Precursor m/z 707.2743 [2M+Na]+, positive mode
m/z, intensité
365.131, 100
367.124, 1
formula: C16H23FN2O3S
instrument: Bruker timsTOF Pro 2
collision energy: 60 eV
ccs: 256.2
